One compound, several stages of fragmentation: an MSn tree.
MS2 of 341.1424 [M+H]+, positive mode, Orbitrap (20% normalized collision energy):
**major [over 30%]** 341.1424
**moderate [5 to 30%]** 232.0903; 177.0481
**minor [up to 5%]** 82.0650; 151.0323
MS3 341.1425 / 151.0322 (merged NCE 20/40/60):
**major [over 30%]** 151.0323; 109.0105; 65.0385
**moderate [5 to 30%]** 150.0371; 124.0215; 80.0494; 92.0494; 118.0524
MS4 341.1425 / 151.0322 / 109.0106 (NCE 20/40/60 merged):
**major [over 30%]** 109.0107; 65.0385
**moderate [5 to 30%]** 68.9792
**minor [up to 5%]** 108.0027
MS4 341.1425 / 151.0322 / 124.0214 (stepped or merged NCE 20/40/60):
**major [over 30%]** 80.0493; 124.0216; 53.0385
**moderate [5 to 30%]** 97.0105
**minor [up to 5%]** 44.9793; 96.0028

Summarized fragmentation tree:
C18H21N4OS+, minus C11H14N2O gives C7H7N2S+, minus CH2N2 gives C6H5S+
C18H21N4OS+, minus C11H14N2O gives C7H7N2S+, minus CHN gives C6H6NS+
FORMULA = C18H20N4OS
SMILES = c1ccc2sc(N3CCN(Cc4cc(C5CC5)on4)CC3)nc2c1
